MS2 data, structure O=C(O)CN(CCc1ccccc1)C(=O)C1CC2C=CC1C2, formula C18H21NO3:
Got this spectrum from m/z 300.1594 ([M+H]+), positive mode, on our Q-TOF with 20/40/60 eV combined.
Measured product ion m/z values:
**major (>30%)** 234.114 / 188.109 / 180.103 / 105.071
**moderate (5-30%)** 300.160 / 216.103 / 178.089 / 134.097 / 103.056 / 93.069 / 79.054 / 77.040
**minor (<5%)** 121.066
Collision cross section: 166.7
